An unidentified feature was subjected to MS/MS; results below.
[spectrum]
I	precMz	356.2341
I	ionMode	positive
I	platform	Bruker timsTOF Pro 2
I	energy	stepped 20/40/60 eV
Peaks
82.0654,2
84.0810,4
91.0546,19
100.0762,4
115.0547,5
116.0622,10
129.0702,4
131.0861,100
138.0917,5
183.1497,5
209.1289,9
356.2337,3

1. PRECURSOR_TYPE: [M+H]+
2. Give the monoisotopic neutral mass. 355.2260
3. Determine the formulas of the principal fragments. 209.1289 C11H17N2O2+, 183.1497 C10H19N2O+, 138.0917 C8H12NO+, 131.0861 C10H11+, 116.0622 C9H8+, 115.0547 C9H7+, 100.0762 C5H10NO+, 91.0546 C7H7+
4. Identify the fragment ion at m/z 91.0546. C7H7+
5. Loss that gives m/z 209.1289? C10H13N
6. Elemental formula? C21H29N3O2
7. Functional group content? lactam, urea, benzene ring, piperidine
8. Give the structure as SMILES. O=C(NCc1ccc(C2CC2)cc1)N1CCC(N2CCCCC2=O)CC1
9. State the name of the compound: N-[(4-cyclopropylphenyl)methyl]-2-oxo-[1,4'-bipiperidine]-1'-carboxamide
